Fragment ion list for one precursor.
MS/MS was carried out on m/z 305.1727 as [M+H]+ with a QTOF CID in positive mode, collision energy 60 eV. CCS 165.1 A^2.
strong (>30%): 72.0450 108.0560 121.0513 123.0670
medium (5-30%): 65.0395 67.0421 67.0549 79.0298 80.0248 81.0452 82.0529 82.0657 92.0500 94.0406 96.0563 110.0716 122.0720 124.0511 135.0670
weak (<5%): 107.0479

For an [M+H]+ ion, the uncharged species has mass 305.1727 - 1.0073 = 304.1654 Da.
Formula: C14H20N6O2, +2.1 ppm, RDBE 8 (one of 23 candidates at 10 ppm).
Fragment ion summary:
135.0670 C6H7N4+, loss of C8H14N2O2
123.0670 C5H7N4+, loss of C9H14N2O2
121.0513 C5H5N4+, loss of C9H16N2O2
82.0657 C5H8N+, loss of C9H13N5O2
81.0452 C4H5N2+, loss of C10H16N4O2
79.0298 C4H3N2+, loss of C10H18N4O2
72.0450 C3H6NO+, loss of C11H15N5O
67.0549 C5H7+, loss of C9H14N6O2
65.0395 C5H5+, loss of C9H16N6O2
Parts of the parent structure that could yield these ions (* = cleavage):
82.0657 *C1CCN(*)CC1
81.0452 *c1nccn1C
79.0298 *c1nccn1C
72.0450 *C(=O)N(C)C
With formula C14H20N6O2, the structure that explains the spectrum is CN(C)C(=O)N1CCC(c2nc(-c3nccn3C)no2)CC1.
